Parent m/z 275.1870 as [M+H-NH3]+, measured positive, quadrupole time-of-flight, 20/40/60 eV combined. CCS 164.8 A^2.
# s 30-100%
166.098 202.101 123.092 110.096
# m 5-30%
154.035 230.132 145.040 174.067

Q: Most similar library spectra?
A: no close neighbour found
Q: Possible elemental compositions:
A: C15H25N5O (+1.2 ppm), C15H33NS2 (+2.9 ppm), C14H30ClN3O (-5.0 ppm), C14H29NO5 (+5.8 ppm); 6 CHNOPSFCl formulas within 10 ppm
Q: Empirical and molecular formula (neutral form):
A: C15H25N5O
Q: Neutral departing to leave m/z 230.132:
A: C2H7N
Q: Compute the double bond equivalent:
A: 6
Q: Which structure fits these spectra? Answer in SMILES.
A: Cc1cc(CCNC(=O)N2CC(N)C3(CCC3)C2)nn1C
Q: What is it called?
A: 8-amino-N-[2-(1,5-dimethyl-1H-pyrazol-3-yl)ethyl]-6-azaspiro[3.4]octane-6-carboxamide
